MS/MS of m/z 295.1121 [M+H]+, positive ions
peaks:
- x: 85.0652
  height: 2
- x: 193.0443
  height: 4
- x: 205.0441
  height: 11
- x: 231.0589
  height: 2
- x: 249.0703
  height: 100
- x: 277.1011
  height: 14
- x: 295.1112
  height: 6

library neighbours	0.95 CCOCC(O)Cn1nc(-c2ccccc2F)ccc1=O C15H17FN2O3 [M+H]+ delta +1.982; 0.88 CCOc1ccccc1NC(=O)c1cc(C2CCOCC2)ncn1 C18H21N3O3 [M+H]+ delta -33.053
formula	C14H18N2O3S
neutral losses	H2O (water) to 277.1011; C2H6O (ethanol) to 249.0703
rdbe	7
smiles	CCOCC(O)Cn1nc(-c2ccc(C)s2)ccc1=O
instrument	Bruker timsTOF Pro 2
collision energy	20 eV
